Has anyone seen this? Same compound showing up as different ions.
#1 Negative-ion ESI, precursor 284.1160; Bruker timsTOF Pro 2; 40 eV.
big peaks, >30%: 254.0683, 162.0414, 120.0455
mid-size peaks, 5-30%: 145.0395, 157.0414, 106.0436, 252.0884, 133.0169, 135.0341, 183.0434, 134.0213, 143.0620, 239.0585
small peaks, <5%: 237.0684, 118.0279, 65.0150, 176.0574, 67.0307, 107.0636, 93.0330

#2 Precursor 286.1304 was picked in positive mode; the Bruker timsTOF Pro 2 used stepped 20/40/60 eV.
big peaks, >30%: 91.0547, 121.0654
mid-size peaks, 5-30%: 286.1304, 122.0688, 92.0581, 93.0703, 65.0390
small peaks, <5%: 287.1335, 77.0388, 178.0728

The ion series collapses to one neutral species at 285.1233 from 284.1160 as [M-H]-, 285.1231 from 286.1304 as [M+H]+.
Anyone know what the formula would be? C14H15N5O2. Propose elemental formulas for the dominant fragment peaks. from the [M+H]+ precursor, 121.0654 C8H9O+, 93.0703 C7H9+, 91.0547 C7H7+, 65.0390 C5H5+. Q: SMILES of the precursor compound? COc1ccccc1CN(C)c1nc(=O)c2cn[nH]c2[nH]1.
